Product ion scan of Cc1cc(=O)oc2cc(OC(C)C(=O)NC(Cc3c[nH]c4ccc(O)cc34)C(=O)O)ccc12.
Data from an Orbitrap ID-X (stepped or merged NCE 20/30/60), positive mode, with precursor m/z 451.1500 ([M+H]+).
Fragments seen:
405.1450 = 40 "C23H21N2O5+", 204.0657 = 66 "C11H10NO3+", 203.0704 = 28 "C12H11O3+", 186.0550 = 24 "C11H8NO2+", 175.0869 = 24 "C10H11N2O+", 174.0787 = 21 "C10H10N2O+", 162.0548 = 25, 146.0599 = 100 "C9H8NO+".
